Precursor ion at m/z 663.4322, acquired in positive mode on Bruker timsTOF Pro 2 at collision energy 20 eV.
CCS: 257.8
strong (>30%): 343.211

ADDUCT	[2M+Na]+
NEUTRAL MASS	320.2212
FORMULA	C17H28N4O2
FRAGMENTS	343.211 C17H28N4NaO2+
